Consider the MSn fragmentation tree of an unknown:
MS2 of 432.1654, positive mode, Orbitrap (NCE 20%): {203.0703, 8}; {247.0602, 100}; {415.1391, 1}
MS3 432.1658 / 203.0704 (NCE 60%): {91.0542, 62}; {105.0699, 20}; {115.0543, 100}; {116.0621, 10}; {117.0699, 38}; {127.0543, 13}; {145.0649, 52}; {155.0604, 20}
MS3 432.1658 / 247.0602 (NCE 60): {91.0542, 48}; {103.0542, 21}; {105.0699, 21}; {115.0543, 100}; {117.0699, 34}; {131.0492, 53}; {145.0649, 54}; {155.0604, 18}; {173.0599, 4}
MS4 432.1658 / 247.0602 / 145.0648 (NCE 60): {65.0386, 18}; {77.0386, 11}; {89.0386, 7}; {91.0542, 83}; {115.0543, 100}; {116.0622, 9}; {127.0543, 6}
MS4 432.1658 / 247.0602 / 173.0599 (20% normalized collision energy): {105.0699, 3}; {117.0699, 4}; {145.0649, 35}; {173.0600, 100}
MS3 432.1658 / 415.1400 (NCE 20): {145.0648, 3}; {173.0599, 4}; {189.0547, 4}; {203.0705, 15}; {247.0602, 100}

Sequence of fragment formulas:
C22H26NO8+, minus C10H15NO5 gives C12H11O3+
C22H26NO8+, minus C9H15NO3 gives C13H11O5+, minus C3H2O4 gives C10H9O+
C22H26NO8+, minus C9H15NO3 gives C13H11O5+, minus C2H2O3 gives C11H9O2+
C22H26NO8+, minus H3N gives C22H23O8+
Question: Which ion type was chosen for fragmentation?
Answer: [M+NH4]+
Question: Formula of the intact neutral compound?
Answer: C22H22O8
Question: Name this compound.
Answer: beta-Peltatin
Question: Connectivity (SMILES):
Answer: C1Oc2cc3c(c(O)c2O1)CC1COC(=O)C1C3c1cc(OC)c(OC)c(OC)c1
